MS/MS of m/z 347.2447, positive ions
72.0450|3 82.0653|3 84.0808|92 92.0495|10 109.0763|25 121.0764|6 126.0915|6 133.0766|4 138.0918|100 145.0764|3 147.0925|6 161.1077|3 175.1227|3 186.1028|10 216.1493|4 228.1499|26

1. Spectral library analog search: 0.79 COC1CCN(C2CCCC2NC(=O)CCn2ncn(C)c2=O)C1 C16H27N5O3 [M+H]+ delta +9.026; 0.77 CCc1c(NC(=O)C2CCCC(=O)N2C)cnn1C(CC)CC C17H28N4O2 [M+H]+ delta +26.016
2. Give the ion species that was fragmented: [M+H]+
3. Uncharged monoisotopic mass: 346.2369
4. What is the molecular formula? C19H30N4O2
5. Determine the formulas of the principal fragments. 228.1499 C14H18N3+; 186.1028 C11H12N3+; 138.0918 C8H12NO+; 126.0915 C7H12NO+; 121.0764 C7H9N2+; 109.0763 C6H9N2+; 92.0495 C6H6N+; 84.0808 C5H10N+
6. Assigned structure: Cc1cccc(NCC2CCCN2C(=O)CCNC(=O)C(C)(C)C)n1
7. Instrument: Bruker timsTOF Pro 2
8. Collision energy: 60 eV
9. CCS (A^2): 181.4
